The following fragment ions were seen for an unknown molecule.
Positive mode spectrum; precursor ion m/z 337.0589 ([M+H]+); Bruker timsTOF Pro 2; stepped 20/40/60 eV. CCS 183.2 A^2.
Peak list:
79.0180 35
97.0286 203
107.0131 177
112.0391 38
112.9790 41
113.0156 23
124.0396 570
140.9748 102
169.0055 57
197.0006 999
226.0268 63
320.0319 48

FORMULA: C15H13ClN2O5
GROUPS: amide; benzene ring; furan; aryl chloride
SMILES: C(N)(=O)c1coc(CNC(=O)c2cc(Cl)c3c(c2)OCCO3)c1
NAME: N-[(4-carbamoylfuran-2-yl)methyl]-8-chloro-2,3-dihydro-1,4-benzodioxine-6-carboxamide
